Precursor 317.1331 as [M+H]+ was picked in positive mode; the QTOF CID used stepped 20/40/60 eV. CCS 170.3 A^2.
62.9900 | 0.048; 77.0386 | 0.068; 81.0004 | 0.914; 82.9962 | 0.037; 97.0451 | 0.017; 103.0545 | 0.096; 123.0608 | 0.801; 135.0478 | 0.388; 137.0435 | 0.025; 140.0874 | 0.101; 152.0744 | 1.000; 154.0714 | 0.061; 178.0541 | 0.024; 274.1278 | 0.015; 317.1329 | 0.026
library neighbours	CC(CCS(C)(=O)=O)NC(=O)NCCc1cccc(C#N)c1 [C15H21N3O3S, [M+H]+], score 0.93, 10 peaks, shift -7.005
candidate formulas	C14H21FN2O3S (+0.4 ppm), C10H20N8S2 (+1.9 ppm), C9H22ClFN6OS (+3.1 ppm), C12H21ClN6S (+6.7 ppm), C14H21F5S (-8.2 ppm); 52 CHNOPSFCl formulas within 10 ppm
formula	C14H21FN2O3S
precursor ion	C14H22FN2O3S+
groups	sulfone, urea, benzene ring, aryl fluoride
smiles	Cc1ccc(CNC(=O)NC(C)CCS(C)(=O)=O)cc1F
name	1-[(3-fluoro-4-methylphenyl)methyl]-3-(4-methanesulfonylbutan-2-yl)urea
